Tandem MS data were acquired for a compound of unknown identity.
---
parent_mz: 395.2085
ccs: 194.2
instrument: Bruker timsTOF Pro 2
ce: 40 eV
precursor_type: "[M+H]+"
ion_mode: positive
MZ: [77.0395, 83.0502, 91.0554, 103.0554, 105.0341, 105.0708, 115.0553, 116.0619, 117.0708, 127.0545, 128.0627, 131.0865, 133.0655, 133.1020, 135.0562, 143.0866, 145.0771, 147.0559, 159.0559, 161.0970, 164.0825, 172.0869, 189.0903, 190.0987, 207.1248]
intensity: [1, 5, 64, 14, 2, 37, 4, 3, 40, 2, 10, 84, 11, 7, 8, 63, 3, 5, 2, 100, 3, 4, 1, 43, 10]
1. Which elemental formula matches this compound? C22H26N4O3
2. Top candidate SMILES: c1cccc(C2(C(=O)N3CCN(c4ncccc4C(N)=O)CC3)CCOCC2)c1
